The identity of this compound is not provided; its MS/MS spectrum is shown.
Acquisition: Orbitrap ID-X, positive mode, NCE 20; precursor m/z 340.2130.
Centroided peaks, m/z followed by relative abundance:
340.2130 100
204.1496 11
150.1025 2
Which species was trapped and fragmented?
[M+H]+
Neutral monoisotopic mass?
339.2059
Any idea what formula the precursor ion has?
C19H26N5O+
Fragment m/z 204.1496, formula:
C12H18N3+
Formula:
C19H25N5O
Structure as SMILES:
CC(C)c1nccc(N2CCC(COc3ccc(C4CC4)nn3)C2)n1
